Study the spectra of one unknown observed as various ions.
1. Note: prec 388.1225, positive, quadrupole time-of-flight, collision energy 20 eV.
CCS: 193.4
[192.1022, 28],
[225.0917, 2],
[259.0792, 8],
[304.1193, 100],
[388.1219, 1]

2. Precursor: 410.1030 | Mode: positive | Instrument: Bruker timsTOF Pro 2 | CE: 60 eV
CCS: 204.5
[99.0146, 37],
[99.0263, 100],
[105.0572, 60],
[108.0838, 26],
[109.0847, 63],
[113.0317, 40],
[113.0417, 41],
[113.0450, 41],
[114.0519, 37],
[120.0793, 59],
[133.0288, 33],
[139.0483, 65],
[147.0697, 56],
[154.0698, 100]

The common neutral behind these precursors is 387.1152 from 388.1225 as [M+H]+, 387.1138 from 410.1030 as [M+Na]+.
Composition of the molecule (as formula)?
C20H21NO5S
What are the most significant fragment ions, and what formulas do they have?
from the [M+H]+ precursor, 304.1193 C16H18NO5+, 259.0792 C15H15O2S+, 192.1022 C11H14NO2+
Inferred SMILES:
O(C)c1cc2c(cc1OC)C(c1cccs1)N(C(=O)C1CC1C(=O)O)CC2
